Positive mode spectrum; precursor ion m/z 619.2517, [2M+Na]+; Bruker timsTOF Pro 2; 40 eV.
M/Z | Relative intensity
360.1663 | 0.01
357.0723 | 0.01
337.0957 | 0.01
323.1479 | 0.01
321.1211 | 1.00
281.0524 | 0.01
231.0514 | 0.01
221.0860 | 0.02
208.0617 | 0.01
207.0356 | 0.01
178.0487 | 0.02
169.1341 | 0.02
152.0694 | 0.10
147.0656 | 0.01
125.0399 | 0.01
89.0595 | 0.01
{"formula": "C17H18N2O3", "fragments": "321.1211 C17H18N2NaO3+, 152.0694 C6H11NNaO2+", "smiles": "O=C(NC1CCCC1C(=O)O)c1ccc(-c2ccccc2)[nH]1"}
